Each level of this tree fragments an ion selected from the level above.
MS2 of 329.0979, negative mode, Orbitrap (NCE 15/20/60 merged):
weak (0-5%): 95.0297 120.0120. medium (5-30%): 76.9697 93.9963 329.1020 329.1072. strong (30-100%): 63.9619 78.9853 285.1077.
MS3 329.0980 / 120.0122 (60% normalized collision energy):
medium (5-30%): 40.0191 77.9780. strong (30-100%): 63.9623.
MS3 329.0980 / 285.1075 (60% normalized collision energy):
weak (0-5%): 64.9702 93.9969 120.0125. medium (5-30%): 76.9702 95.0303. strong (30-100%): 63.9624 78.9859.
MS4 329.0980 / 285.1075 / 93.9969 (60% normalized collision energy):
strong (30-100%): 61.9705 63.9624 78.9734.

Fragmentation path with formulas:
C14H18FN2O4S-, minus C11H12FNO2 gives C3H6NO2S-
C14H18FN2O4S-, minus CO2 gives C13H18FN2O2S-, minus C12H14FN gives CH4NO2S-
Question: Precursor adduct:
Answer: [M-H]-
Question: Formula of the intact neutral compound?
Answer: C14H19FN2O4S
Question: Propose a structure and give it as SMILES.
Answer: CS(=O)(=O)N1CCCN(C(C(=O)O)c2ccc(F)cc2)CC1
